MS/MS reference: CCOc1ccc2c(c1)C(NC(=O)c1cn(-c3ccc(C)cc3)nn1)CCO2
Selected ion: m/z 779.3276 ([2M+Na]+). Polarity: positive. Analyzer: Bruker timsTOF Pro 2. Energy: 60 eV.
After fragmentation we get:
168.0658 2
373.1528 3
401.1587 100 C21H22N4NaO3+
